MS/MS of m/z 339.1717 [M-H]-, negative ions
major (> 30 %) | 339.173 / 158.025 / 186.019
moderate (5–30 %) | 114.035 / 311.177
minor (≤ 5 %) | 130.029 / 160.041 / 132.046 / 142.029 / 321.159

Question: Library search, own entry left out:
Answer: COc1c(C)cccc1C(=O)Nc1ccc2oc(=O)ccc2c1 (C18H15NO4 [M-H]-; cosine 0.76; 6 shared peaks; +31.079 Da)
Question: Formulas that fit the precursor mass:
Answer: C20H24N2O3 (+0.8 ppm), C14H30Cl2N4O (-2.0 ppm), C12H28N4O5S (+2.7 ppm), C11H29N6O2PS (-6.0 ppm), C16H30ClFO4 (-7.9 ppm); 42 CHNOPSFCl formulas within 10 ppm
Question: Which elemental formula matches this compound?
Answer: C20H24N2O3
Question: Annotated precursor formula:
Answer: C20H23N2O3-
Question: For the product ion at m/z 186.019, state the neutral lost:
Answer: C10H19N
Question: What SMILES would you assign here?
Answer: O=C(c1ccc(-c2ccco2)[nH]c1=O)N1CCC2(CCCCC2)CC1
Question: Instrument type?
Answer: Bruker timsTOF Pro 2
Question: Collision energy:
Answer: 40 eV
Question: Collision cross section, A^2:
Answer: 192.0
